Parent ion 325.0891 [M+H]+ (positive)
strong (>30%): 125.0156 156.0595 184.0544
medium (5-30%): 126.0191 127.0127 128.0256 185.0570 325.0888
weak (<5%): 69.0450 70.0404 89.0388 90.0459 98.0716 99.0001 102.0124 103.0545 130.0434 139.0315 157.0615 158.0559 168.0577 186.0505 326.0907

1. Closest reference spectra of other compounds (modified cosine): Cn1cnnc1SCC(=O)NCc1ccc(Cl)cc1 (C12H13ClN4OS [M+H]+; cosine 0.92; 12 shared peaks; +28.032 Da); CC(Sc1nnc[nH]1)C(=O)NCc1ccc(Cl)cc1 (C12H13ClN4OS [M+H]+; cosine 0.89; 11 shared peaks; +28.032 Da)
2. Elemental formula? C14H17ClN4OS
3. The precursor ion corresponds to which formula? C14H18ClN4OS+
4. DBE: 8
5. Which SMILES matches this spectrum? CCn1cnnc1SC(C)C(=O)NCc1ccc(Cl)cc1
6. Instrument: Bruker timsTOF Pro 2
7. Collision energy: stepped 20/40/60 eV
8. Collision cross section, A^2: 177.1
